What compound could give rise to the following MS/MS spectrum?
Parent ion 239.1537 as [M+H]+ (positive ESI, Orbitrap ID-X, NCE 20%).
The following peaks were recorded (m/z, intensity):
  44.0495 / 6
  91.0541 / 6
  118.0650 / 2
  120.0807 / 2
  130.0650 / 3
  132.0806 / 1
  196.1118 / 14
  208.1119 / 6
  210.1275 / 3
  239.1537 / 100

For [M+H]+ the neutral molecule weighs 239.1537 - 1.0073 = 238.1464.
Formula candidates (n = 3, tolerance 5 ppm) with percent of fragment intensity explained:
C8H22N4O2S +0.3 ppm, 14%
C6H16F2N8 -0.7 ppm, 100%
C16H18N2 -2.4 ppm, 100%
Fragment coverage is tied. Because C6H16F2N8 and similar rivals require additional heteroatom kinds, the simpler C16H18N2 is chosen (-2.4 ppm; RDBE 9).
Identify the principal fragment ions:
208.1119 C15H14N+, loss of methylamine (CH5N)
196.1118 C14H14N+, loss of C2H5N
130.0650 C9H8N+, loss of C7H11N
91.0541 C7H7+, loss of C9H12N2; benzyl/tropylium
44.0495 C2H6N+, loss of C14H13N
Fragment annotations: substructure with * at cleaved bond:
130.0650 *C(CN(*)C)c1ccccc1
91.0541 *C(*)c1ccccc1
Is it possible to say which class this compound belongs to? Organoheterocyclic compounds > Tetrahydroisoquinolines > 4-phenyltetrahydroisoquinolines
Annotated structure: Nomifensine (C16H18N2), CN1Cc2c(N)cccc2C(c2ccccc2)C1
